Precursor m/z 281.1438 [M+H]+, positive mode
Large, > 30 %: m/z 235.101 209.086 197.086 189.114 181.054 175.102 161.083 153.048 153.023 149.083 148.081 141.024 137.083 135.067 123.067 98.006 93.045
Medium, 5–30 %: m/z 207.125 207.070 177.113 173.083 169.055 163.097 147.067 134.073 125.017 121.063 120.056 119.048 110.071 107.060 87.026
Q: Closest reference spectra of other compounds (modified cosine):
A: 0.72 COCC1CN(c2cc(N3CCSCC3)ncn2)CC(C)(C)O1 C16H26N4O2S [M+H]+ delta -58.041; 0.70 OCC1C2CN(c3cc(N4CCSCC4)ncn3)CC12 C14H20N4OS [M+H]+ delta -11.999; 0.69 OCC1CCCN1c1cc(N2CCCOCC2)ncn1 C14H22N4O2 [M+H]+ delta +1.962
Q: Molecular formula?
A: C13H20N4OS
Q: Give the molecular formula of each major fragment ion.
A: 189.114 C10H13N4+; 161.083 C8H9N4+; 149.083 C7H9N4+; 135.067 C6H7N4+; 123.067 C5H7N4+
Q: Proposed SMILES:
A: OCC1CCCN1c1cc(N2CCSCC2)ncn1
Q: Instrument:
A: Bruker timsTOF Pro 2
Q: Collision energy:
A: 60 eV
Q: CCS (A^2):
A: 166.8
